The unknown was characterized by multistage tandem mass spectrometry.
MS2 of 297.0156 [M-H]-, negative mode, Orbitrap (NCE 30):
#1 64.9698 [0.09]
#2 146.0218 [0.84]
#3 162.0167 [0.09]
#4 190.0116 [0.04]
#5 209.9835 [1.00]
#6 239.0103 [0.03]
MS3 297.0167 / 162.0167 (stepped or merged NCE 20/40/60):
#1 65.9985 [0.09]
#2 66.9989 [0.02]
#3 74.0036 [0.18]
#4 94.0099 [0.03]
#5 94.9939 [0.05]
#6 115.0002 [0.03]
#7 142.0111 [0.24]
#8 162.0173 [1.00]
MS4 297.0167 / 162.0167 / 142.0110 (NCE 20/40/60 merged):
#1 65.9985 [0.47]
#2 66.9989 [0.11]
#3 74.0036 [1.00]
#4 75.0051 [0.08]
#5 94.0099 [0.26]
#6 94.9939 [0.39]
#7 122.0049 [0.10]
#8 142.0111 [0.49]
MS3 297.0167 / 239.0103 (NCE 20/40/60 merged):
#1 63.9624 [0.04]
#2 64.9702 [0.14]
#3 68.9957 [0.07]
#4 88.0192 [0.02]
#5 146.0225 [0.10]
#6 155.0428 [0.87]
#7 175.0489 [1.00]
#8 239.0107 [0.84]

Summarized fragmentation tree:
C9H8F3N2O4S-, minus C2H2O2 gives C7H6F3N2O2S-
Which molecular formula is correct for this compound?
C9H9F3N2O4S
Annotation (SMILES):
CN(CC(=O)O)S(=O)(=O)c1ccc(C(F)(F)F)nc1
